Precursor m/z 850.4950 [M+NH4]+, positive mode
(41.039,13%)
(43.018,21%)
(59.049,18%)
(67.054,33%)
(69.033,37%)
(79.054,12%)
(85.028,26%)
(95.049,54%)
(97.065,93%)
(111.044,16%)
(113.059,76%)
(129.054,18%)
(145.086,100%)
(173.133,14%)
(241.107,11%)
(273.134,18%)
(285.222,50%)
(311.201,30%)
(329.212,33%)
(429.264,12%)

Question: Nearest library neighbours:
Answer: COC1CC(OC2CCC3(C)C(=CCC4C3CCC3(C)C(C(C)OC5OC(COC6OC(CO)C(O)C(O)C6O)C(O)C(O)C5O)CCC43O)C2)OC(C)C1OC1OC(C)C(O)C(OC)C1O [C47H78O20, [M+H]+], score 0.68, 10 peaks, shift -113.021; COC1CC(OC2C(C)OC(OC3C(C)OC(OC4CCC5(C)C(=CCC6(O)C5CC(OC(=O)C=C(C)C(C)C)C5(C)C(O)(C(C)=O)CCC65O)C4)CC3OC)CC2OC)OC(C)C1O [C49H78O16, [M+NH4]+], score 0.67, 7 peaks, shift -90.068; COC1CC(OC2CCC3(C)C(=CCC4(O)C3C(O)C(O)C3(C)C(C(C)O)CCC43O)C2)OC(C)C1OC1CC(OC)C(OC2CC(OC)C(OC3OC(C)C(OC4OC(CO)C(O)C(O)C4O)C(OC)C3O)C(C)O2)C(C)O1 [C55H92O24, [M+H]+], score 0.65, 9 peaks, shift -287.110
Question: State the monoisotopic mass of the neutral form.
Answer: 832.4609
Question: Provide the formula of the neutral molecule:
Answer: C45H68O14
Question: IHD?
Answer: 12
Question: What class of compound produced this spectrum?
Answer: Steroid esters
Question: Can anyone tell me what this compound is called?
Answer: Marsdenoside B
Question: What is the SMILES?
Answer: OC1C(OC2C(C)OC(OC3CCC4(C)C(CCC56OC57CCC(C(C)=O)C7(C)C(OC(=O)C(C)=CC)C(OC(=O)C(C)=CC)C46)C3)CC2OC)OC(C)C(O)C1OC
Question: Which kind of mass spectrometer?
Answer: Orbitrap ID-X, MSn scans merged into one pseudo-MS2
Question: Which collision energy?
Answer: merged NCE 15/20/40/60
